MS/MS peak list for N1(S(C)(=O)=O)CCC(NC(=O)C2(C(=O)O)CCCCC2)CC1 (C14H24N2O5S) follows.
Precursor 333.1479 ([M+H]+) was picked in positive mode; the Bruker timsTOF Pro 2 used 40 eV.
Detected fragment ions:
strong (>30%): 162.059 206.061
medium (5-30%): 81.070 84.081 108.011 109.066 109.068 178.070
Ion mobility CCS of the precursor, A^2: 169.7
